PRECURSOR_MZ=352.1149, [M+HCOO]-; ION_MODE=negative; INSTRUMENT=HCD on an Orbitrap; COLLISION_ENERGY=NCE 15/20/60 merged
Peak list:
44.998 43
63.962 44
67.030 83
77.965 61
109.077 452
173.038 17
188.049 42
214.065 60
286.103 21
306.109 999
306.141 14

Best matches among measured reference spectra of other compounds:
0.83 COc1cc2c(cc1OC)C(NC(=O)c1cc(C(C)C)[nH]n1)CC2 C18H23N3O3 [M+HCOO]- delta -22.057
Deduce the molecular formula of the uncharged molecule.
C12H19F2N3O2S
Which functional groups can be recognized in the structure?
sulfonamide, pyrazole
Compound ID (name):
N-(4,4-difluorocyclohexyl)-1-(propan-2-yl)-1H-pyrazole-4-sulfonamide
Deduced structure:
CC(C)n1cc(S(=O)(=O)NC2CCC(F)(F)CC2)cn1
